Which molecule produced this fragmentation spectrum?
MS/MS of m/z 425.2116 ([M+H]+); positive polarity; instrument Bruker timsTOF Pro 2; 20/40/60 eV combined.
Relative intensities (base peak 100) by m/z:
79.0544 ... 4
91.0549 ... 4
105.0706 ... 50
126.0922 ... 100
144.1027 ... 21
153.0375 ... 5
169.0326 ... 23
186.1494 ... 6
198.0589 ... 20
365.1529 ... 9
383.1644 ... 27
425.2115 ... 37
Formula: C21H32N2O5S
Smiles: Cc1ccc(C)c(S(=O)(=O)NCCC(=O)N2CCCC(CC(=O)OC(C)C)C2)c1
